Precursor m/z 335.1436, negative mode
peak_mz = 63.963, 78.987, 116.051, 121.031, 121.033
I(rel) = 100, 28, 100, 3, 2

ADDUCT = [M-H]-
NEUTRAL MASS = 336.1508
CANDIDATE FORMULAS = C17H24N2O3S (+0.3 ppm), C17H21F5O (-1.1 ppm), C13H25F4O3P (+9.3 ppm); 50 CHNOPSFCl formulas within 10 ppm
FORMULA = C17H24N2O3S
FRAGMENTS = 116.051 C8H6N-, 78.987 CH3O2S-, 63.963 O2S-
SMILES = CC(C)(C)S(=O)(=O)CCNC(=O)CCn1ccc2ccccc21
NAME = 3-(1H-indol-1-yl)-N-[2-(2-methylpropane-2-sulfonyl)ethyl]propanamide
INSTRUMENT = Bruker timsTOF Pro 2
COLLISION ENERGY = 60 eV
CCS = 184.5
